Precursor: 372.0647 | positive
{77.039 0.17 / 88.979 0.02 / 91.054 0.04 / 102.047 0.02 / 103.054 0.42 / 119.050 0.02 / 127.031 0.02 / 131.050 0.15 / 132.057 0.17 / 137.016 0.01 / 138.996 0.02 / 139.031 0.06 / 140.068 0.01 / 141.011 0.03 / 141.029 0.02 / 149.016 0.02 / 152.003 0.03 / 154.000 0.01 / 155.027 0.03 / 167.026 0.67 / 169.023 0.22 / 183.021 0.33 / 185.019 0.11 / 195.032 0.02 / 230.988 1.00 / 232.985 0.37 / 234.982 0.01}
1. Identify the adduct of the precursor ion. [M+H]+
2. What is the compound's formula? C14H17ClF3NO3S
3. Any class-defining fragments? 91.054 = benzyl/tropylium; 77.039 = phenyl
4. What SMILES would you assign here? CCC(CC(F)(F)F)NS(=O)(=O)c1cc(Cl)c2c(c1)CC(C)O2
5. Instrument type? Bruker timsTOF Pro 2
6. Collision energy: 20/40/60 eV combined
7. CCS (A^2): 175.4
